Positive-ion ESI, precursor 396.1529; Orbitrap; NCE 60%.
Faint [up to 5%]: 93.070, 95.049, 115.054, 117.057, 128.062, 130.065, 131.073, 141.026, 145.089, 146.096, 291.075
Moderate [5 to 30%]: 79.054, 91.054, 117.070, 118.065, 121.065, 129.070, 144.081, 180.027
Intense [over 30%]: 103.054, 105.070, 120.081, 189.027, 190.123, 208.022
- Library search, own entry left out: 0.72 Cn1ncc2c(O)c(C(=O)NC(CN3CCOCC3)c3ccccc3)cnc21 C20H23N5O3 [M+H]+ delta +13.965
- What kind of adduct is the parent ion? [M+H]+
- Neutral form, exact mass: 395.1457
- Composition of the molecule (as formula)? C19H20F3N3O3
- Key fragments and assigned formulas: 190.123 C12H16NO+; 120.081 C8H10N+; 103.054 C8H7+
- Are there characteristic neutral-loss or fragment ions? 91.054 = benzyl/tropylium
- Count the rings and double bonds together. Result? 10
- Suggested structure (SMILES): O=C(NC(CN1CCOCC1)c1ccccc1)c1cc(C(F)(F)F)c[nH]c1=O
